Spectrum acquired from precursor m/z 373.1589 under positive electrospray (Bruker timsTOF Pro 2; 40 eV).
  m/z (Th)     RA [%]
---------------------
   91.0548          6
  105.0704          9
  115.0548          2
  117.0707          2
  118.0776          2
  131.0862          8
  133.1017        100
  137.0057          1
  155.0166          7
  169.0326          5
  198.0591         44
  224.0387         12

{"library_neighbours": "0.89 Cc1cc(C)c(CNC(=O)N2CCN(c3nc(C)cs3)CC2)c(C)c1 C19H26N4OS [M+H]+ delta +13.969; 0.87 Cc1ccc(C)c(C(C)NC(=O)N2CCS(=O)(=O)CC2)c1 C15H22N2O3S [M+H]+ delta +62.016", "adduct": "[M+H]+", "candidate_formulas": "C18H29O4PS (-2.1 ppm), C20H24N2O3S (+2.3 ppm), C19H26ClFO4 (+3.4 ppm), C25H24OS (-8.5 ppm), C19H23F3O4 (-8.7 ppm); 94 CHNOPSFCl formulas within 10 ppm", "formula": "C20H24N2O3S", "smiles": "Cc1cccc(C(C)NC(=O)N2CCS(=O)(=O)c3ccccc3C2)c1C", "name": "N-[1-(2,3-dimethylphenyl)ethyl]-1,1-dioxo-2,3,4,5-tetrahydro-1lambda6,4-benzothiazepine-4-carboxamide"}
